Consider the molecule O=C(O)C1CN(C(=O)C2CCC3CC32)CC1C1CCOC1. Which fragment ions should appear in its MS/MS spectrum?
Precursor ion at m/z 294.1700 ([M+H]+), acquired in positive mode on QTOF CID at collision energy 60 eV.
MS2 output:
large: 77.0396 [C6H5+], 79.0551 [C6H7+], 81.0705 [C6H9+]. medium: 65.0391 [C5H5+], 67.0555 [C5H7+], 80.0493 [C5H6N+], 82.0659 [C5H8N+], 91.0551 [C7H7+], 93.0705 [C7H9+], 94.0655 [C6H8N+], 96.0816 [C6H10N+], 97.0654 [C6H9O+], 124.0761 [C7H10NO+]. small: 69.0346 [C4H5O+], 95.0495 [C6H7O+], 95.0723 [C6H9N+], 98.0605 [C5H8NO+], 105.0707 [C8H9+], 107.0494 [C7H7O+], 109.0658 [C7H9O+].
